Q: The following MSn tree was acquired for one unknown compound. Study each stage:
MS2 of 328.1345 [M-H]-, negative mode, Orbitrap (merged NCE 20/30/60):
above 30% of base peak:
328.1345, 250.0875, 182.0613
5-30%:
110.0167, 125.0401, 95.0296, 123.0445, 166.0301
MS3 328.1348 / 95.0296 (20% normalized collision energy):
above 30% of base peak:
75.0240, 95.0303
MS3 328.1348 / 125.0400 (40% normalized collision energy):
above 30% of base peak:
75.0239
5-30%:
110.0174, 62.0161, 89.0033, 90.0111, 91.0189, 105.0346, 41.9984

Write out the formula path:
C19H19FNO3-, minus C13H15NO3 gives C6H4F-
From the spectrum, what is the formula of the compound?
C19H20FNO3
Compound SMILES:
COc1ccc(C(=O)NCC(O)(c2ccccc2)C2CC2)cc1F
